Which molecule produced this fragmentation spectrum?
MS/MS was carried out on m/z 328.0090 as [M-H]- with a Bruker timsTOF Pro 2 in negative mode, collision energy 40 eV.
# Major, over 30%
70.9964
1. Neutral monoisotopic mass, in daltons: 329.0156
2. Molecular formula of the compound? C13H13Cl2N3OS
3. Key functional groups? amide, benzene ring, aryl chloride
4. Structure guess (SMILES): Cc1nnsc1C(=O)NC(C)(C)c1ccc(Cl)c(Cl)c1
